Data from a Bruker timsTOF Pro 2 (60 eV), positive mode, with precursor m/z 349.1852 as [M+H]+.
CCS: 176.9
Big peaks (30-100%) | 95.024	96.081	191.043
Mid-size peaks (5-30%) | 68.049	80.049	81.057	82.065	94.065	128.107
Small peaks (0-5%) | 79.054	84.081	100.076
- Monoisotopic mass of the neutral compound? 348.1773
- PRECURSOR_FORMULA: C15H24F3N4O2+
- Assign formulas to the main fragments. 191.043 C7H6F3N2O+, 128.107 C7H14NO+, 96.081 C6H10N+, 95.024 C4H3N2O+, 94.065 C6H8N+
- Assignment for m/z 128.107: C7H14NO+
- Neutral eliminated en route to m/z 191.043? C8H18N2O
- Deduce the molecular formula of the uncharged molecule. C15H23F3N4O2
- Sum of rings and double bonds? 5
- Notes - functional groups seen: amide; methoxy; tertiary amine; pyrrolidine; pyrazole; trifluoromethyl
- In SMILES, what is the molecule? COC1CC(CN(C)C(=O)c2cnn(CCC(F)(F)F)c2)N(C)C1
